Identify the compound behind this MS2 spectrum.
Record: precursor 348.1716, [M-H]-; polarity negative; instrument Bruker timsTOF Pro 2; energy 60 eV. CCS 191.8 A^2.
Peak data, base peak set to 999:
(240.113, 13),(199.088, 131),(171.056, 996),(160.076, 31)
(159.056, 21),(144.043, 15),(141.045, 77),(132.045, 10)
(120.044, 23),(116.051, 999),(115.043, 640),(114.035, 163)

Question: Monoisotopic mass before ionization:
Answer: 349.1790
Question: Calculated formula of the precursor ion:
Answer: C21H22N3O2-
Question: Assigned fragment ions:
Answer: 199.088 C12H11N2O-; 171.056 C10H7N2O-; 160.076 C10H10NO-; 141.045 C9H5N2-; 116.051 C8H6N-; 115.043 C8H5N-; 114.035 C8H4N-
Question: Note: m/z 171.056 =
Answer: C10H7N2O-
Question: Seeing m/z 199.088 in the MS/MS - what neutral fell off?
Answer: C9H11NO
Question: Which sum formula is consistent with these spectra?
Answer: C21H23N3O2
Question: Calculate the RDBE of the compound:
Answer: 12
Question: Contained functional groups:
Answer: amide; methoxy; aniline nitrogen; benzene ring; indole; pyrrolidine
Question: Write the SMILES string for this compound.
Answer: COc1cccc(N2CCC(CNC(=O)c3ccc4cc[nH]c4c3)C2)c1
Question: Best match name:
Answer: N-{[1-(3-methoxyphenyl)pyrrolidin-3-yl]methyl}-1H-indole-6-carboxamide
